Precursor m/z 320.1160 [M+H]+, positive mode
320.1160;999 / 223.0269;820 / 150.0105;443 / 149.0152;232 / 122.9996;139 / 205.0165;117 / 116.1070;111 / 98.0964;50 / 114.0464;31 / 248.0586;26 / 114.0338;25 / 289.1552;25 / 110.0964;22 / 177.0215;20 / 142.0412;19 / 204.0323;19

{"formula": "C16H18ClN3O2", "fragments": "205.0165 C10H6ClN2O+; 116.1070 C6H14NO+; 98.0964 C6H12N+", "smiles": "CC1COCCN(C(=O)c2cc(-c3ccccc3Cl)n[nH]2)C1", "instrument": "Orbitrap ID-X, MSn scans merged into one pseudo-MS2", "collision_energy": "NCE 15/20/30/40/60 merged"}
